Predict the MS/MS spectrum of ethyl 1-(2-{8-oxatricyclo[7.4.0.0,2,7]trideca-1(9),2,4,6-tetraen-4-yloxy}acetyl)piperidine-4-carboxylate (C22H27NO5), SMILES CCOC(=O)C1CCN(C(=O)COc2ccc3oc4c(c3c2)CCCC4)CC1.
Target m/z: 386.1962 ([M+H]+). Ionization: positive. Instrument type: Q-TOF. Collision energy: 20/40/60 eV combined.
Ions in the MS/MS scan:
82.0660:0.11 (C5H8N+)
84.0818:0.02 (C5H10N+)
99.0448:0.02 (C5H7O2+)
112.0765:0.05 (C6H10NO+)
142.0873:0.05 (C7H12NO2+)
156.1028:0.14 (C8H14NO2+)
158.1183:0.13 (C8H16NO2+)
160.0527:0.14 (C10H8O2+)
170.1184:0.13 (C9H16NO2+)
171.0813:0.12 (C12H11O+)
173.0606:0.02 (C11H9O2+)
173.0972:0.06 (C12H13O+)
187.0765:0.04 (C12H11O2+)
188.0841:0.12 (C12H12O2+)
201.0920:0.29 (C13H13O2+)
229.0868:0.02 (C14H13O3+)
312.1607:0.03 (C19H22NO3+)
386.1980:1.00 (C22H28NO5+)
CCS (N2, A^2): 203.2
